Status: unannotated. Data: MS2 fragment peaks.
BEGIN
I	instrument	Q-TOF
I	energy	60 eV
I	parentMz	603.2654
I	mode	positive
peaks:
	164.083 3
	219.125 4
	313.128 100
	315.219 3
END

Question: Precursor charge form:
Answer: [2M+Na]+
Question: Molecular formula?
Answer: C14H18N4O3
Question: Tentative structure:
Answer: Cn1ccc(NC(=O)CN2C(=O)C3CCCCC3C2=O)n1
